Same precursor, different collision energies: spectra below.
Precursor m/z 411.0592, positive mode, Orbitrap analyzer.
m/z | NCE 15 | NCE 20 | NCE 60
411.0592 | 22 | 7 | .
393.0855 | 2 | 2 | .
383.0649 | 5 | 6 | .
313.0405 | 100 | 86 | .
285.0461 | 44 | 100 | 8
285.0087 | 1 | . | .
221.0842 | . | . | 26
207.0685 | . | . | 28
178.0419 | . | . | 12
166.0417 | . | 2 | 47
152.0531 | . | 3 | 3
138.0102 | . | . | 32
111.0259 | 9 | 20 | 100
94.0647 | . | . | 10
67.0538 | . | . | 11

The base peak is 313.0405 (C13H14ClN2O3S+) when the collision energy is low and 111.0259 (C6H7S+) when it is high.
{"adduct": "[M+H]+", "fragments": "313.0405 C13H14ClN2O3S+; 285.0461 C12H14ClN2O2S+; 221.0842 C12H14ClN2+; 207.0685 C11H12ClN2+; 178.0419 C10H9ClN+; 166.0417 C9H9ClN+; 138.0102 C7H5ClN+; 111.0259 C6H7S+", "formula": "C18H19ClN2O3S2", "smiles": "O=C1CN(CCc2cccs2)C2CS(=O)(=O)CC2N1c1ccc(Cl)cc1"}
